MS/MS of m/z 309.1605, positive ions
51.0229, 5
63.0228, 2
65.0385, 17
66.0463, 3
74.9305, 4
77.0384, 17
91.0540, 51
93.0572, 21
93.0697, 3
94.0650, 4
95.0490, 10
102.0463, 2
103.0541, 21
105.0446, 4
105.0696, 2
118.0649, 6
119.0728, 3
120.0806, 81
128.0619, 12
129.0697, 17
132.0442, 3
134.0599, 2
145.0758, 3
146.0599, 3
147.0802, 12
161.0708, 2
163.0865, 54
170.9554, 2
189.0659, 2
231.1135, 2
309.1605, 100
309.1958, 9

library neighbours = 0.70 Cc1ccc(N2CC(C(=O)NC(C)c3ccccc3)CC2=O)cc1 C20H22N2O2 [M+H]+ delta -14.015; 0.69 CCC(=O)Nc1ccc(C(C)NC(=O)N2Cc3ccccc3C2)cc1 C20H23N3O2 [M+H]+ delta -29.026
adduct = [M+H]+
neutral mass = 308.1525
formula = C19H20N2O2
diagnostic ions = 91.0540 = benzyl/tropylium; 77.0384 = phenyl
groups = amide; lactam; benzene ring
smiles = O=C(CCCc1ccccc1)Nc1ccc2c(c1)C(=O)NCC2
instrument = Orbitrap ID-X, MSn scans merged into one pseudo-MS2
collision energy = stepped or merged NCE 20/40/45/60
